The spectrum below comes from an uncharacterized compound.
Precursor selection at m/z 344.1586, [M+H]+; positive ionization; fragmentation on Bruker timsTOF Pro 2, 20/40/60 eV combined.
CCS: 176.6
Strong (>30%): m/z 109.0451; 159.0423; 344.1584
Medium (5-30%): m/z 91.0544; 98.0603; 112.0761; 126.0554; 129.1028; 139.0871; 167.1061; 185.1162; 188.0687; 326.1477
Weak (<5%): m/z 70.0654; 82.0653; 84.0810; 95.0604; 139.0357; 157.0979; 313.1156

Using [M+H]+, the arithmetic 344.1586 - 1.0073 gives 343.1513 Da for M.
Q: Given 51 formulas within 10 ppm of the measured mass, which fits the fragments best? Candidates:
C11H18FN9O3 -1.0 ppm, 96%
C16H20F3N3O2 +1.6 ppm, 100%
C9H17F4N9O +6.1 ppm, 95%
Top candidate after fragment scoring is C16H20F3N3O2 at +1.6 ppm with RDBE 7.
Main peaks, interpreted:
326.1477 C16H19F3N3O+, loss of water (H2O)
159.0423 C8H6F3+, loss of C8H15N3O2
139.0871 C7H11N2O+, loss of C9H10F3NO
129.1028 C6H13N2O+, loss of C10H8F3NO
112.0761 C6H10NO+, loss of C10H11F3N2O
The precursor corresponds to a C16H20F3N3O2 species with structure c1ccccc1C(NCC(=O)NC1CCC(=O)N(C)C1)C(F)(F)F.
